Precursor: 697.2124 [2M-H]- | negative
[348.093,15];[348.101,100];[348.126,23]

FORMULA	C16H19N3O4S
INSTRUMENT	Bruker timsTOF Pro 2
COLLISION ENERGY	40 eV
CCS	236.7
